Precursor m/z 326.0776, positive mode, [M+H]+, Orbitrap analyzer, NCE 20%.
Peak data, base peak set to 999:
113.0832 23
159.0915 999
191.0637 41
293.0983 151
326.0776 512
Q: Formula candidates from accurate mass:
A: C9H16F4NO5P (+0.3 ppm), C17H15N3S2 (-1.3 ppm), C9H14ClF2N7S (+4.7 ppm); 35 CHNOPSFCl formulas within 5 ppm
Q: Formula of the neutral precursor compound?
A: C17H15N3S2
Q: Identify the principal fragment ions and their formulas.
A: 191.0637 C10H11N2S+, 159.0915 C10H11N2+
Q: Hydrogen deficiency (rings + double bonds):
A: 12
Q: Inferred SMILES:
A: CCn1c(CSc2nc3ccccc3s2)nc2ccccc21
